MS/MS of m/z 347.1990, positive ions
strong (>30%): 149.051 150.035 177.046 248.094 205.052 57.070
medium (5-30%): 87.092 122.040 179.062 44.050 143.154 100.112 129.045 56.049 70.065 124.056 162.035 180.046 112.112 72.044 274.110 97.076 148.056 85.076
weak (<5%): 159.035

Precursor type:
[M+H]+
Deduce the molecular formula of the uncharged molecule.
C17H23FN6O
Formula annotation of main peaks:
248.094 C11H11FN5O+; 205.052 C9H6FN4O+; 143.154 C8H19N2+; 100.112 C6H14N+; 87.092 C4H11N2+; 57.070 C4H9+; 56.049 C3H6N+; 44.050 C2H6N+
Number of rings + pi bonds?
9
Suggested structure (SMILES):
CC(C)CN1CCN(C(=O)c2n[nH]nc2Nc2ccccc2F)CC1
Which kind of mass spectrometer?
Orbitrap ID-X
Which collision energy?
NCE 60%
